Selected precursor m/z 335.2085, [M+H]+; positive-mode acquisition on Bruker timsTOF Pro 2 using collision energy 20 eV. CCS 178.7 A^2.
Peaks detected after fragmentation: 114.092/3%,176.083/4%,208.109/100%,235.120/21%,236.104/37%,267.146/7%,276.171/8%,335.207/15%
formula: C17H26N4O3
smiles: CNC(=O)C1(COC)CCCN1C(=O)c1ccnn1C1CCCC1
